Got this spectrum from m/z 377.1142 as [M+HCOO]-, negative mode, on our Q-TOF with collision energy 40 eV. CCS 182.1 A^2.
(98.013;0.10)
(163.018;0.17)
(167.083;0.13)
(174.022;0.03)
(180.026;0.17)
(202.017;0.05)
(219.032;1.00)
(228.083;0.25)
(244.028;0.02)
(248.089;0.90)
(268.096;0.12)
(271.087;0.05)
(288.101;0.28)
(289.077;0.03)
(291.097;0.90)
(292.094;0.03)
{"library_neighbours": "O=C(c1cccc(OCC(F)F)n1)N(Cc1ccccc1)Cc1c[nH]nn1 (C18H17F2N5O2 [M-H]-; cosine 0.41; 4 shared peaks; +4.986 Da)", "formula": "C15H16F4N2O2", "smiles": "NC(=O)CN(C(=O)c1ccc(F)c(C(F)(F)F)c1)C1CCCC1", "name": "2-{N-cyclopentyl-1-[4-fluoro-3-(trifluoromethyl)phenyl]formamido}acetamide"}
